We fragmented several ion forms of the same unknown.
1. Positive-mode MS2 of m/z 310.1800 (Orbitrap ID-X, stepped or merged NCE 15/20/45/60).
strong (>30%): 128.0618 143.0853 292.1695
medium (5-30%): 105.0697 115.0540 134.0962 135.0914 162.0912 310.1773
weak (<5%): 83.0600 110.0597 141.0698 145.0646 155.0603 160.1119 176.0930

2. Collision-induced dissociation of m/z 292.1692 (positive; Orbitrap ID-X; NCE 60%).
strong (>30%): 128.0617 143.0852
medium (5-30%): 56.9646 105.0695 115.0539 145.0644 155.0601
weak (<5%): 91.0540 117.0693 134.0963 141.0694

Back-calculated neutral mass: 309.1727 from 310.1800 as [M+H]+, 309.1725 from 292.1692 as [M+H-H2O]+.
1. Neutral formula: C20H23NO2
2. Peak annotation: from the [M+H-H2O]+ precursor, 145.0644 C10H9O+, 143.0852 C11H11+, 128.0617 C10H8+, 115.0539 C9H7+, 105.0695 C8H9+
3. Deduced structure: Cc1cccc(CC(=O)NCC2(O)CCc3ccccc3C2)c1
